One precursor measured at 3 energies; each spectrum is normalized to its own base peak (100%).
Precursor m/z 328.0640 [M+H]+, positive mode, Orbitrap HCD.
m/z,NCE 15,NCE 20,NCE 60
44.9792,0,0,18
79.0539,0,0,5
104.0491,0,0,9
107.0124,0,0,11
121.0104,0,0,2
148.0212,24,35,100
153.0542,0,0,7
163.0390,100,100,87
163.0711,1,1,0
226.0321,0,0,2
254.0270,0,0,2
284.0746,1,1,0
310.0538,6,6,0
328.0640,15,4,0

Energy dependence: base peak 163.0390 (C9H7O3+) at low CE -> 148.0212 (C8H6NS+) at high CE.
Fragments: 163.0390 C9H7O3+, 148.0212 C8H6NS+, 107.0124 C6H3O2+
Formula: C17H13NO4S
Smiles: C(OC(=O)c1ccc2c(c1)OCCO2)c1nc2ccccc2s1
